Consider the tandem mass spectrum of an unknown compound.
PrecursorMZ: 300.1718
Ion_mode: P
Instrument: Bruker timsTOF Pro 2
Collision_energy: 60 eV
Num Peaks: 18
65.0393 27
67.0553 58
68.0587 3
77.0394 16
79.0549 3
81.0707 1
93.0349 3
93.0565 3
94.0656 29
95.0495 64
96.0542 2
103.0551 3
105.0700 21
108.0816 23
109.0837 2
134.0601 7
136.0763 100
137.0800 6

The [M+H]+ assignment implies a neutral mass of 300.1718 - 1.0073 = 299.1645 Da.
Elemental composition C17H21N3O2 (+3.8 ppm, RDBE 9), picked from 22 formulas within 10 ppm.
Diagnostic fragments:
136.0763 C8H10NO+, loss of C9H12N2O
134.0601 C8H8NO+, loss of C9H14N2O
108.0816 C7H10N+, loss of C10H12N2O2
105.0700 C8H9+, loss of C9H13N3O2
95.0495 C6H7O+, loss of C11H15N3O
94.0656 C6H8N+, loss of C11H14N2O2
77.0394 C6H5+, loss of C11H17N3O2; phenyl
67.0553 C5H7+, loss of C12H15N3O2
65.0393 C5H5+, loss of C12H17N3O2
Structural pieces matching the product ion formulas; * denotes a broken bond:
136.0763 *C1CCCc2oc(C)nc21
134.0601 *c1ccc(CC(N)=O)cc1
108.0816 *NCc1ccc(*)cc1
105.0700 *Cc1ccc(C*)cc1
These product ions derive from Cc1nc2c(o1)CCCC2NCc1ccc(CC(N)=O)cc1, molecular formula C17H21N3O2.
Mirror-image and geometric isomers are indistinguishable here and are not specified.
